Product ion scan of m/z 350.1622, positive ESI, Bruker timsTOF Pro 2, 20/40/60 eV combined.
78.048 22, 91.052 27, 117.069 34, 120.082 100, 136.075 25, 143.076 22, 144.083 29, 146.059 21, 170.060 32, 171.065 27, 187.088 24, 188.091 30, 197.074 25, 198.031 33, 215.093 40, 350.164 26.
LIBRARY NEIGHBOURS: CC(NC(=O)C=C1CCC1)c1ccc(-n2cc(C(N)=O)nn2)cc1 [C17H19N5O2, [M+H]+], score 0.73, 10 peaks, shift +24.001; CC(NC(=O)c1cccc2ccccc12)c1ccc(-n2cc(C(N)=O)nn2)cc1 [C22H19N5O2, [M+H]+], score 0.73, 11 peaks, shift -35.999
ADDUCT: [M+H]+
FORMULA: C19H19N5O2
PRECURSOR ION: C19H20N5O2+
SMILES: Cc1ccccc1C(=O)NC(C)c1ccc(-n2cc(C(N)=O)nn2)cc1
NAME: 1-(4-{1-[(2-methylphenyl)formamido]ethyl}phenyl)-1H-1,2,3-triazole-4-carboxamide
